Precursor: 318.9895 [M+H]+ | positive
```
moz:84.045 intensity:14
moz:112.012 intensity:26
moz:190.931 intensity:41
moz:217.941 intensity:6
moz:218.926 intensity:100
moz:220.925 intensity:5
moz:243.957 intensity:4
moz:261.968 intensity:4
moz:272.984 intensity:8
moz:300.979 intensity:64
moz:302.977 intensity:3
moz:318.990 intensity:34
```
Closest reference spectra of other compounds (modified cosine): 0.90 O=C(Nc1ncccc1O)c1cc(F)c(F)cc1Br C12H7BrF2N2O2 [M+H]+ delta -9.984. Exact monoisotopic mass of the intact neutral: 317.9815. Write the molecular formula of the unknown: C11H9BrF2N2O2. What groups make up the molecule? amide; lactam; benzene ring; aryl fluoride; aryl bromide. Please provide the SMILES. O=C(NC1CCNC1=O)c1cc(F)cc(Br)c1F. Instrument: Bruker timsTOF Pro 2. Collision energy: 20/40/60 eV combined. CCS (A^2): 157.7.
